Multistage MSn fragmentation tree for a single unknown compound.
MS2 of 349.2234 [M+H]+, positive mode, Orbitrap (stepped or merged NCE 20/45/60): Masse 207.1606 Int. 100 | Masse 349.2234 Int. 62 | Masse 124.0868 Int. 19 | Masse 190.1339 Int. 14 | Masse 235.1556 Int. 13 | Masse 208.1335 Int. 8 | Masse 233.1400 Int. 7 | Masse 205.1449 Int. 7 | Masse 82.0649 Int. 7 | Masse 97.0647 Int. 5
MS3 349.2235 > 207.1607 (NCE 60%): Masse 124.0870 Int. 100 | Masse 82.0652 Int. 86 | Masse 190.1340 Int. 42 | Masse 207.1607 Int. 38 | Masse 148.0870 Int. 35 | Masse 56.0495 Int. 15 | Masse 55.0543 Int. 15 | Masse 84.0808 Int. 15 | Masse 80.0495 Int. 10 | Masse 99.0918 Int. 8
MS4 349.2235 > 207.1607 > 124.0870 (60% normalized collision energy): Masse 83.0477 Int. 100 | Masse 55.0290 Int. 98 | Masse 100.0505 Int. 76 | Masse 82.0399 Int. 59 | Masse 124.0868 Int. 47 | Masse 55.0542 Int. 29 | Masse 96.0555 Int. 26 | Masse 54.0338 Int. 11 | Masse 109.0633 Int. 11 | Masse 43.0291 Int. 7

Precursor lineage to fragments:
C18H29N4O3+ -(C7H10O3)-> C11H19N4+ -(C5H9N)-> C6H10N3+
Formula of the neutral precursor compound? C18H28N4O3
Translate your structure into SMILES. O=C(C(O)C1CCOCC1)N1CCC(c2nnc3n2CCCC3)CC1
